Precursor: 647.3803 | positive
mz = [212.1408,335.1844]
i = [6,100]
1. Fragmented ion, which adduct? [2M+Na]+
2. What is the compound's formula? C18H24N4O
3. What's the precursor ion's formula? C36H48N8NaO2+
4. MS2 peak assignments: 335.1844 C18H24N4NaO+; 212.1408 C13H19NNa+
5. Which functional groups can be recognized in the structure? urea; benzene ring; piperidine; pyrazole
6. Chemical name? N-(1-methyl-1H-pyrazol-4-yl)-2-(2-phenylethyl)piperidine-1-carboxamide
7. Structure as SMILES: Cn1cc(NC(=O)N2CCCCC2CCc2ccccc2)cn1
8. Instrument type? Bruker timsTOF Pro 2
9. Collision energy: 60 eV
10. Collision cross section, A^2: 247.4
